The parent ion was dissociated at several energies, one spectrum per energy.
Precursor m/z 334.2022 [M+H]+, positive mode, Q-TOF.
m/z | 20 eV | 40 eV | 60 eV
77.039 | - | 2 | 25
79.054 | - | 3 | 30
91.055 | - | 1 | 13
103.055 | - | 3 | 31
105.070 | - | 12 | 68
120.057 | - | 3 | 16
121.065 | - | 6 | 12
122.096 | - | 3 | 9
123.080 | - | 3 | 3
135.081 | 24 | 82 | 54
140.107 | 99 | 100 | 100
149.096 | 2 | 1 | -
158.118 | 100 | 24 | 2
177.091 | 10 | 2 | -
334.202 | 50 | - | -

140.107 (C8H14NO+) becomes the base peak at high energy, while 158.118 (C8H16NO2+) holds that role at low energy.
{"fragments": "158.118 C8H16NO2+, 140.107 C8H14NO+, 135.081 C9H11O+, 121.065 C8H9O+, 120.057 C8H8O+, 105.070 C8H9+, 103.055 C8H7+, 91.055 C7H7+", "formula": "C19H27NO4", "smiles": "COc1cccc(C(C)CC(=O)N2CCCCC2CCC(=O)O)c1"}
